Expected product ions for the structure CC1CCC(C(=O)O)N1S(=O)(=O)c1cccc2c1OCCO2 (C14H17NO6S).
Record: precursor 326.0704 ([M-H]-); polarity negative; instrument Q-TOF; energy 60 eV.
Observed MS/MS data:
Big peaks at m/z 91.019 [C6H3O-],92.027 [C6H4O-],135.045 [C8H7O2-].
Mid-size peaks at m/z 79.019 [C5H3O-],107.015 [C6H3O2-],109.030 [C6H5O2-].
Small peaks at m/z 107.051 [C7H7O-],108.022 [C6H4O2-],134.038 [C8H6O2-].
Collision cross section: 164.9
